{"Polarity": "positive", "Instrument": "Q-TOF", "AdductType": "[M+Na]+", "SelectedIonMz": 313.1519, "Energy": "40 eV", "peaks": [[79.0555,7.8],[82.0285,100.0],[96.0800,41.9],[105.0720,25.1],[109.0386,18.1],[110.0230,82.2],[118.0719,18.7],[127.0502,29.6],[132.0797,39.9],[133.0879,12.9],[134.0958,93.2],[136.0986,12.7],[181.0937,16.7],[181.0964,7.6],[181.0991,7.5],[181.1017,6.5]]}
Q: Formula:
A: C16H22N2O3
Q: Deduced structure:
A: CCN(C(=O)CN1CCCCC1C(=O)O)c1ccccc1
